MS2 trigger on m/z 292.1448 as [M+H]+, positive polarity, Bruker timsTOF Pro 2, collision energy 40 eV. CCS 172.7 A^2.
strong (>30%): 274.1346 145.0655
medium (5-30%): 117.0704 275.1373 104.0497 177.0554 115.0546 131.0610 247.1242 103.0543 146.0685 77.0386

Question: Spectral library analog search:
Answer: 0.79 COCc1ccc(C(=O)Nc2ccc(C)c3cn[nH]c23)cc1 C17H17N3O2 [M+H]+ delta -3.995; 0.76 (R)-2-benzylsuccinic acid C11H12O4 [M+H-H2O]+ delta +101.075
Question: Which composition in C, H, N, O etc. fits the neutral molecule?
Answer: C18H17N3O
Question: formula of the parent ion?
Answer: C18H18N3O+
Question: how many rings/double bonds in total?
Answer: 12
Question: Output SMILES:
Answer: Cc1ccc(NC(=O)c2ccc3c(c2)CCC3)c2[nH]ncc12
